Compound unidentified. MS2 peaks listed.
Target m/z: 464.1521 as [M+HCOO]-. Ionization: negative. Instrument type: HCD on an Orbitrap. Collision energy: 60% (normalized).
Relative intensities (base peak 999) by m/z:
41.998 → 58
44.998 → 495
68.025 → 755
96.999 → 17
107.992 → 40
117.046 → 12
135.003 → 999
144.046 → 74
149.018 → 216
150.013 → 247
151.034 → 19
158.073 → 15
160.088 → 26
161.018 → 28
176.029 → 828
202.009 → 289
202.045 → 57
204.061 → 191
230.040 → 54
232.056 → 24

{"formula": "C21H21N7OS", "smiles": "O=C(NCc1cccc(Cn2cncn2)c1)C1CCCN1c1ncnc2sccc12"}
